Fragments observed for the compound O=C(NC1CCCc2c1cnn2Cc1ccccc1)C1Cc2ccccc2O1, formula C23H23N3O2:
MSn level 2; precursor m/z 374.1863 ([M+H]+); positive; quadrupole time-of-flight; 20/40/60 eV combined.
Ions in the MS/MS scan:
65.039 <0.03> [C5H5+] 91.054 <1.00> [C7H7+] 121.076 <0.15> [C7H9N2+] 211.124 <0.30> [C14H15N2+] 374.187 <0.72> [C23H24N3O2+]
CCS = 196.2
